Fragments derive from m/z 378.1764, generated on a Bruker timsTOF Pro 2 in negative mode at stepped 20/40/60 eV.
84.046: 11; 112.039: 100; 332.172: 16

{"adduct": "[M+HCOO]-", "candidate_formulas": "C12H27F3N3O2P (-3.3 ppm), C13H27ClF3N3O (-3.8 ppm), C13H26F3NO5 (+5.7 ppm), C16H23N5O3 (-5.7 ppm), C13H24FN5O4 (-9.1 ppm); 24 CHNOPSFCl formulas within 10 ppm", "formula": "C16H23N5O3", "fragments": "332.172 C16H22N5O3-, 112.039 C5H6NO2-, 84.046 C4H6NO-", "neutral_losses": "CH2O2 (formic acid from the adduct) to 332.172", "rdbe": "8", "smiles": "CNC(=O)C1CC(=O)N(C2CN(c3nccc(OC(C)C)n3)C2)C1"}
